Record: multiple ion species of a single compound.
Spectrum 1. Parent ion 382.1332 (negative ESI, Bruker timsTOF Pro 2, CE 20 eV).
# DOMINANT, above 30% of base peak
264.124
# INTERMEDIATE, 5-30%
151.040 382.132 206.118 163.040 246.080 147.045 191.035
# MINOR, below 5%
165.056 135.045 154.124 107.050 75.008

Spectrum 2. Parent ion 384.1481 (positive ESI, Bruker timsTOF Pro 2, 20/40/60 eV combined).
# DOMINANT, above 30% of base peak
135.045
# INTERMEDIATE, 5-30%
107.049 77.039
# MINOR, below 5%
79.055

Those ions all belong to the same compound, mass 383.1405 from 382.1332 as [M-H]-, 383.1408 from 384.1481 as [M+H]+.
{"formula": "C18H25NO6S", "fragments": "from the [M-H]- precursor, 264.124 C14H18NO4-, 246.080 C10H16NO4S-, 206.118 C12H16NO2-, 163.040 C9H7O3-, 151.040 C8H7O3-", "smiles": "Cc1ccc(O)c(C(=O)OCC(=O)N(CC(C)C)C2CCS(=O)(=O)C2)c1", "name": "[(1,1-dioxo-1lambda6-thiolan-3-yl)(2-methylpropyl)carbamoyl]methyl 2-hydroxy-5-methylbenzoate"}
